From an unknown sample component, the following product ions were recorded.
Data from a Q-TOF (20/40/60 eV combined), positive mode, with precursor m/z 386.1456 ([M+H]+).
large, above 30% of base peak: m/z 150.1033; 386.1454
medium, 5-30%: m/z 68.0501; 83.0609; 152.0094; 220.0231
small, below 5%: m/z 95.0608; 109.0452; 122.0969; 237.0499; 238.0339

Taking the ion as [M+H]+, the neutral mass is 386.1456 - 1.0073 = 385.1383 Da.
Taking C19H20FN5OS from the 105 candidates at 10 ppm (+2.8 ppm error, RDBE 12).
Consistent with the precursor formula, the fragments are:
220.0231 C11H7FNOS+, loss of C8H14N4
68.0501 C4H6N+, loss of C15H15FN4OS
Fragment-to-structure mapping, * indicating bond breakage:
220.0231 *C(=O)c1csc(Cc2cccc(F)c2)n1
We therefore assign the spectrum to CCc1nc2n(n1)CCCC2NC(=O)c1csc(Cc2cccc(F)c2)n1, a compound of formula C19H20FN5OS.
